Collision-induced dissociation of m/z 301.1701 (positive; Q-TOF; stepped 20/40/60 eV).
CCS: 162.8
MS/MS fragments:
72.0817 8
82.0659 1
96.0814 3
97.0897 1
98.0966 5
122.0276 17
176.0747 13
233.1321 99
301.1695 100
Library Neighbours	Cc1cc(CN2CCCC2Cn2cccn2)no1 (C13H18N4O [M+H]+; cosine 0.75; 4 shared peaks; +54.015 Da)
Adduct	[M+H]+
Neutral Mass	300.1620
Candidate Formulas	C13H21F5N2 (+1.1 ppm), C13H24N4O2S (+2.8 ppm), C15H22F2N2O2 (-7.0 ppm), C8H22F2N8S (-9.3 ppm); 20 CHNOPSFCl formulas within 10 ppm
Formula	C13H24N4O2S
Precursor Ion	C13H25N4O2S+
Smiles	CN(CCn1cccn1)CC1CCCN(S(C)(=O)=O)C1
